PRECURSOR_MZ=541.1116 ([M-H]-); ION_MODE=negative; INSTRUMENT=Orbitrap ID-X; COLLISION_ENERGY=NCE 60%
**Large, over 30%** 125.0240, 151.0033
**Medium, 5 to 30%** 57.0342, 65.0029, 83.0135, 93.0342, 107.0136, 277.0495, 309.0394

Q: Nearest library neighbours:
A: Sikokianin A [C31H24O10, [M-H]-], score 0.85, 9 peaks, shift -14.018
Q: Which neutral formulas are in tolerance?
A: C18H24FN10O3PS2 (-1.3 ppm), C27H28ClN2O4PS (-1.3 ppm), C25H28ClFO8S (+2.1 ppm), C28H24F2O7S (-4.1 ppm), C30H22O10 (-4.5 ppm); 361 CHNOPSFCl formulas within 5 ppm
Q: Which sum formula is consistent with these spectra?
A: C30H22O10
Q: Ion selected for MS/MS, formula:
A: C30H21O10-
Q: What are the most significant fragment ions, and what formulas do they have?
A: 309.0394 C17H9O6-; 151.0033 C7H3O4-; 125.0240 C6H5O3-; 107.0136 C6H3O2-; 93.0342 C6H5O-; 83.0135 C4H3O2-; 65.0029 C4HO-; 57.0342 C3H5O-
Q: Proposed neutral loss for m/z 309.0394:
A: C13H12O4
Q: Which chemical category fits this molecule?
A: Flavonoids / Biflavonoids and polyflavonoids
Q: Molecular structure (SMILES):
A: O=C1c2c(O)cc(O)cc2OC(c2ccc(O)cc2)C1C1C(=O)c2c(O)cc(O)cc2OC1c1ccc(O)cc1
Q: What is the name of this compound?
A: Chamaejasmine
Q: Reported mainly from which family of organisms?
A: Thymelaeaceae
